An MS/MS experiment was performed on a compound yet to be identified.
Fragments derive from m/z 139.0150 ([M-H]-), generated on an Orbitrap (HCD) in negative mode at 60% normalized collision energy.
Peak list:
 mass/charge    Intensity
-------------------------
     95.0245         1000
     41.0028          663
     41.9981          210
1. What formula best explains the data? C5H4N2O3
2. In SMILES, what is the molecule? O=C(O)c1cnc[nH]c1=O
